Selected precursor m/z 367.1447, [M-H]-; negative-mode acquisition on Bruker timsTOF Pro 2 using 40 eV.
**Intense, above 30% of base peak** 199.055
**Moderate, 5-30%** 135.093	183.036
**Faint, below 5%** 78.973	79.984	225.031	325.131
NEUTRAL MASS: 368.1518
NEUTRAL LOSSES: C2H2O (ketene) to 325.131
FORMULA: C16H24N4O4S
GROUPS: amide; tertiary amine; sulfonamide; benzene ring; piperazine
SMILES: CC(=O)N1CCN(CC(=O)Nc2cc(S(N)(=O)=O)cc(C)c2C)CC1
